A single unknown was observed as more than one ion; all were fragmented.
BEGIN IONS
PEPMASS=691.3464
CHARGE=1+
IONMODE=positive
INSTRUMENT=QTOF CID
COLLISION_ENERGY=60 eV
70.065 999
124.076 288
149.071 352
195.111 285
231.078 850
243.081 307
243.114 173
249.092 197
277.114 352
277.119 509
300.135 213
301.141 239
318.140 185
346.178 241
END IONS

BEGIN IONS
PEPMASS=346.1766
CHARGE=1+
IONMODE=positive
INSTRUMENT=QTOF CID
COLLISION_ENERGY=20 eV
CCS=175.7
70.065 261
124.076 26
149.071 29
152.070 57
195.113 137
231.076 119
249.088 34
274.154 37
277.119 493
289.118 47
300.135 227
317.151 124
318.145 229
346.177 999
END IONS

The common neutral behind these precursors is 345.1696 from 691.3464 as [2M+H]+; 345.1693 from 346.1766 as [M+H]+.
- Deduce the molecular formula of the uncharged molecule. C18H23N3O4
- MS2 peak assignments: from the [M+H]+ precursor, 318.145 C16H20N3O4+; 300.135 C16H18N3O3+; 277.119 C14H17N2O4+; 195.113 C10H15N2O2+; 70.065 C4H8N+
- Structure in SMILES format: CCOC(=O)Nc1cccc(NC(=O)C2CC(=O)N(C3CC3)C2)c1C
